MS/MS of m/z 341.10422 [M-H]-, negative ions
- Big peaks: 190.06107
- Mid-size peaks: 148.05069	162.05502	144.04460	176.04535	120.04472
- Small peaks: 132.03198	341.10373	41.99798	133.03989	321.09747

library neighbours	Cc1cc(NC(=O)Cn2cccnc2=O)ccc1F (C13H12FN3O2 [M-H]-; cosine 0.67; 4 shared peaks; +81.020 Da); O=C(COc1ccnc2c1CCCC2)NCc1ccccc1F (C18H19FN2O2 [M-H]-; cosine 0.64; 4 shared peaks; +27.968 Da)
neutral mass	342.1128
formula	C17H15FN4O3
fragments	190.06107 C9H8N3O2-, 176.04535 C8H6N3O2-, 148.05069 C7H6N3O-, 144.04460 C9H6NO-, 120.04472 C7H6NO-
diagnostic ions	41.99798 = cyanate
smiles	Cc1ccc(F)c(NC(=O)Cn2cc(-c3nnc(C)o3)ccc2=O)c1
name	N-(2-FLUORO-5-METHYLPHENYL)-2-[5-(5-METHYL-1,3,4-OXADIAZOL-2-YL)-2-OXO-1,2-DIHYDROPYRIDIN-1-YL]ACETAMIDE
instrument	Orbitrap ID-X
collision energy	NCE 30
